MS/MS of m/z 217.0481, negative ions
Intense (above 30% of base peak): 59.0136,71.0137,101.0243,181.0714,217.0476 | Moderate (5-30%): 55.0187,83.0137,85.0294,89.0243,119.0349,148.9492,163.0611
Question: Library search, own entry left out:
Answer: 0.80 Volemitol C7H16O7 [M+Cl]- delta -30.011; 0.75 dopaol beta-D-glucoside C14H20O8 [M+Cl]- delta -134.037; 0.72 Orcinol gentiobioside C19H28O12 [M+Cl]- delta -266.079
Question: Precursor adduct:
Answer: [M+Cl]-
Question: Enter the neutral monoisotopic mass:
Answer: 182.0790
Question: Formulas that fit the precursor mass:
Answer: C6H14O6 (-1.9 ppm), C5H9F3N4 (+4.2 ppm)
Question: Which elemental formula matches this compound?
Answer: C6H14O6
Question: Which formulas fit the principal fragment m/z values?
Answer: 181.0714 C6H13O6-, 101.0243 C4H5O3-, 89.0243 C3H5O3-, 71.0137 C3H3O2-, 59.0136 C2H3O2-
Question: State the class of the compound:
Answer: Carbohydrates and carbohydrate conjugates
Question: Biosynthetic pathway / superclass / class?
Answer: Carbohydrates; Saccharides
Question: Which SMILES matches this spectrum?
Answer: OC(CO)C(O)C(O)C(O)CO
Question: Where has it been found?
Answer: Theonella swinhoei, Aronia melanocarpa, Schefflera bodinieri, among others
Question: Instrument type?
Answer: Orbitrap ID-X, MSn scans merged into one pseudo-MS2
Question: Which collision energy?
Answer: merged NCE 15/20/40/60
